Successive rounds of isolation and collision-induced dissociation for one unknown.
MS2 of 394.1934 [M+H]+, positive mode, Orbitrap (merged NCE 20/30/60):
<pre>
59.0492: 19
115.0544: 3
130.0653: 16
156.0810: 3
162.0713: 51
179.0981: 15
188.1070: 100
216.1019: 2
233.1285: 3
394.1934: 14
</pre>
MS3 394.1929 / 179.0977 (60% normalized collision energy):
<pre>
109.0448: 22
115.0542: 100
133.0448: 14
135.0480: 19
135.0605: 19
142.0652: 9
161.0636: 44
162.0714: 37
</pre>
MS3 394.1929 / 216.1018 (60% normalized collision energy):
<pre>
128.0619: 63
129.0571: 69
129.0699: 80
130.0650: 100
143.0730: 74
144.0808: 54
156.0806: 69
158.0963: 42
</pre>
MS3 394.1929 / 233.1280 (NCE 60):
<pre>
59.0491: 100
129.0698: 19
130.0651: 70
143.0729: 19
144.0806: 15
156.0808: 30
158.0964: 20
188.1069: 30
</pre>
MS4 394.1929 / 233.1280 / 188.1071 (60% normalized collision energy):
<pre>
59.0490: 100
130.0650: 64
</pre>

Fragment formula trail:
C23H25FN3O2+, minus C13H13NO2 gives C10H12FN2+
C23H25FN3O2+, minus C10H11FN2 gives C13H14NO2+
C23H25FN3O2+, minus C10H8FN gives C13H17N2O2+, minus CH3NO gives C12H14NO+
1. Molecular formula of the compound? C23H24FN3O2
2. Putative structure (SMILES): COCCn1cc(CC(=O)NCCc2c[nH]c3ccc(F)cc23)c2ccccc21
